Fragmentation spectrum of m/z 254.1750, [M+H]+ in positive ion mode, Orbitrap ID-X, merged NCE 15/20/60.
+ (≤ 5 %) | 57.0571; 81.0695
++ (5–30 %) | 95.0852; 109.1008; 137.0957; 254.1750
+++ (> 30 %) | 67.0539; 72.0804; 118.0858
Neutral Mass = 253.1678
Precursor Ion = C14H24NO3+
Fragments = 118.0858 C5H12NO2+; 109.1008 C8H13+; 95.0852 C7H11+; 72.0804 C4H10N+; 67.0539 C5H7+
Formula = C14H23NO3
Rdbe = 4
Groups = carboxylic acid; amide
Smiles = CCC(C(=O)O)N(C)C(=O)CC1CC2CCC1C2
